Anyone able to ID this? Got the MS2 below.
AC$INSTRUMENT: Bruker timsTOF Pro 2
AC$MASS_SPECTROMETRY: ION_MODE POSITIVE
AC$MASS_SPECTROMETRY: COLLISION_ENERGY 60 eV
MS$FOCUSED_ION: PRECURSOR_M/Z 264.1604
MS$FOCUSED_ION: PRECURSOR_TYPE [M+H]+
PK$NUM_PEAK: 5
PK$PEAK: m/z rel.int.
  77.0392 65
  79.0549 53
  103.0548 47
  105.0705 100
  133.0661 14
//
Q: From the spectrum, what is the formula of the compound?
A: C15H21NO3
Q: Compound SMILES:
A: COCC1CN(C(=O)c2ccc(C)c(C)c2)CCO1
